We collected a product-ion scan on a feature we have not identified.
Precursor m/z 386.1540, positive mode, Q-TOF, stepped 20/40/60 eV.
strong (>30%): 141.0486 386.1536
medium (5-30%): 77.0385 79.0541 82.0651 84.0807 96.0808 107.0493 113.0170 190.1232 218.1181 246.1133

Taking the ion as [M+H]+, the neutral mass is 386.1540 - 1.0073 = 385.1467 Da.
Taking C20H23N3O3S from the 104 candidates at 10 ppm (+1.8 ppm error, RDBE 11).
Main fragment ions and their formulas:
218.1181 C13H16NO2+, loss of C7H8N2OS
141.0486 C6H9N2S+, loss of C14H15NO3
113.0170 C4H5N2S+, loss of C16H19NO3
107.0493 C7H7O+, loss of C13H17N3O2S
77.0385 C6H5+, loss of C14H19N3O3S; phenyl
So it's O=C(Nc1nc(C2CC2)cs1)C1CCN(C(=O)COc2ccccc2)CC1, which fits C20H23N3O3S.
